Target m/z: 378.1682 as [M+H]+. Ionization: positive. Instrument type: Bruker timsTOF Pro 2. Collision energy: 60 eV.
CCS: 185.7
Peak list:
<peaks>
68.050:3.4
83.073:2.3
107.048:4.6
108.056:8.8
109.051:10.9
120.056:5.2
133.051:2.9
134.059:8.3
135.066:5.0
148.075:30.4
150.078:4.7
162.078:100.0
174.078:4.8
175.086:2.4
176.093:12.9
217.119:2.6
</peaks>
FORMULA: C19H19N7O2
SMILES: Cc1cc(N2CCN(C(=O)COc3ccccc3C#N)CC2)n2ncnc2n1
